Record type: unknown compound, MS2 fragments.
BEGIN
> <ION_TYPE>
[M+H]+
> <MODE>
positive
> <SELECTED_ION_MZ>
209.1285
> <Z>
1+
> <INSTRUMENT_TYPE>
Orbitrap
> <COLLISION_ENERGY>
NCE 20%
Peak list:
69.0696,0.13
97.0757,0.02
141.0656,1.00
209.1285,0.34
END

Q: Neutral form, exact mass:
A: 208.1212
Q: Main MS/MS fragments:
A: 141.0656 C6H9N2O2+, 69.0696 C5H9+
Q: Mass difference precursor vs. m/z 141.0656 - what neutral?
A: C5H8
Q: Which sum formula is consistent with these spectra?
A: C11H16N2O2
Q: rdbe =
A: 5
Q: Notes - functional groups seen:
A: carboxylic acid; pyrazole
Q: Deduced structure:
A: CCc1c(C(=O)O)cnn1C1CCCC1
